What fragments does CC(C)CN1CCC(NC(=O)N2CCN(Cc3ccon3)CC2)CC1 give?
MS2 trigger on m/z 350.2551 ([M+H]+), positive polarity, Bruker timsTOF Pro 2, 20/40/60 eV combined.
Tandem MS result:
| m/z (Th) | Relative |
| ----- | ----- |
| 84.081 | 11 |
| 99.093 | 6 |
| 127.087 | 8 |
| 140.144 | 11 |
| 168.114 | 9 |
| 183.150 | 100 |
| 350.256 | 16 |
